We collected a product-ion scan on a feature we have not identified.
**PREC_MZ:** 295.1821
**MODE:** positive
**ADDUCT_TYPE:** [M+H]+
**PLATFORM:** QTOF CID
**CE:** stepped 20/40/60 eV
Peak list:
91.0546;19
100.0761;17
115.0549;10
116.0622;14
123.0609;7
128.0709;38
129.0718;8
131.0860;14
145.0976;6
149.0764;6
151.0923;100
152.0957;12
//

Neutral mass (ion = [M+H]+): 295.1821 - 1.0073 = 294.1748 Da.
14 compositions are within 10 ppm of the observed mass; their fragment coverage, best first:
C16H23FN2O2 +1.6 ppm, 100%
C9H20F2N8O +6.8 ppm, 63%
C13H24F2N2O3 -2.3 ppm, 32%
C13H27FN2O2S -9.9 ppm, 32%
Record: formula C16H23FN2O2; mass accuracy +1.6 ppm; RDBE 6; chosen by fragment support.
Observed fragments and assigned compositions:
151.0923 C10H12F+, loss of C6H12N2O2
149.0764 C10H10F+, loss of C6H14N2O2
145.0976 C6H13N2O2+, loss of C10H11F
131.0860 C10H11+, loss of C6H13FN2O2
128.0709 C6H10NO2+, loss of C10H14FN
123.0609 C8H8F+, loss of C8H16N2O2
116.0622 C9H8+, loss of C7H16FN2O2
100.0761 C5H10NO+, loss of C11H14FNO
91.0546 C7H7+, loss of C9H17FN2O2; benzyl/tropylium
Fragment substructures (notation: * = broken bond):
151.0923 *C(C)c1cc(C)c(F)c(C)c1
149.0764 *C(C)c1cc(C)c(F)c(C)c1
145.0976 *NC(=O)CCCC(=O)NC
131.0860 *c1c(C)cc(C(*)C)cc1C
Identified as CNC(=O)CCCC(=O)NC(C)c1cc(C)c(F)c(C)c1 (molecular formula C16H23FN2O2).
